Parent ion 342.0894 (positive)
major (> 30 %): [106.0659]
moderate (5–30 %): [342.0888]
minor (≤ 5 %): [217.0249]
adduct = [M+H]+
formula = C15H14F3N3OS
smiles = CN(CCc1ccncc1)C(=O)c1cccnc1SC(F)(F)F
instrument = Bruker timsTOF Pro 2
collision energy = 20 eV
ccs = 168.3
